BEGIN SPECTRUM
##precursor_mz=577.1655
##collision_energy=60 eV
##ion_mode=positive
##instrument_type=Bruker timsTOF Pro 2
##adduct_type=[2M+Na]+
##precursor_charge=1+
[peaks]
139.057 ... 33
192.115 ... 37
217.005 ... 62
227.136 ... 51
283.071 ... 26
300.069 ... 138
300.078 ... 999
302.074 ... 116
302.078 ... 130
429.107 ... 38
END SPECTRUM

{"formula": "C13H15N3O2S"}
